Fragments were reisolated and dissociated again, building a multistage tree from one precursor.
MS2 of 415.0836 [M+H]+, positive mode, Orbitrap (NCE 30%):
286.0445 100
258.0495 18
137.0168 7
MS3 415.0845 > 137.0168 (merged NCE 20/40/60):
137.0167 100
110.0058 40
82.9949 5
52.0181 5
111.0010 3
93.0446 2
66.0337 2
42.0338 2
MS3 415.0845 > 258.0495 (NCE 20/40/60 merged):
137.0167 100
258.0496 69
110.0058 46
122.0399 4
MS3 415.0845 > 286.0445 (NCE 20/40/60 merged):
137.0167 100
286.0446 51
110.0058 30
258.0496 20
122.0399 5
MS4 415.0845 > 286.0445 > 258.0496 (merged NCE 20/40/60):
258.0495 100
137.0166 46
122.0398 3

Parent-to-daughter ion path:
C20H14F3N4OS+ -(C7H5F2NO)-> C13H9FN3S+
C20H14F3N4OS+ -(C6H5F2N)-> C14H9FN3OS+ -(CO)-> C13H9FN3S+
{"formula": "C20H13F3N4OS", "smiles": "O=C(CSc1nccn2nc(-c3ccc(F)cc3)cc12)Nc1ccc(F)cc1F"}
